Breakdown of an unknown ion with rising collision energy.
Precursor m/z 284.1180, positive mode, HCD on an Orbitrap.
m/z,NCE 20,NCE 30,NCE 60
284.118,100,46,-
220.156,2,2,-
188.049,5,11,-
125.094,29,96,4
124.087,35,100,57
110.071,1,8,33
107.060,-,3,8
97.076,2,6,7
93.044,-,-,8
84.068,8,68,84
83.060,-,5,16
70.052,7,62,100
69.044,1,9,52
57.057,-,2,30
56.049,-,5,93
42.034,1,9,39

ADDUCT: [M+H]+
FRAGMENTS: 188.049 C6H10N3O2S+, 125.094 C6H11N3+, 124.087 C6H10N3+, 110.071 C5H8N3+, 83.060 C4H7N2+
FORMULA: C11H17N5O2S
SMILES: CCc1nn(C)cc1NS(=O)(=O)c1c(C)cnn1C
